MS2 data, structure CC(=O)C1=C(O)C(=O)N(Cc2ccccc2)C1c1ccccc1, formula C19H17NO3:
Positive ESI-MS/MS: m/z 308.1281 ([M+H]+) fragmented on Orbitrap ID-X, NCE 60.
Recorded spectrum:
43.0177:0.05 [C2H3O+]; 65.0383:0.02; 91.0538:1.00 [C7H7+]
103.0538:0.10 [C8H7+]; 131.0487:0.23 [C9H7O+]
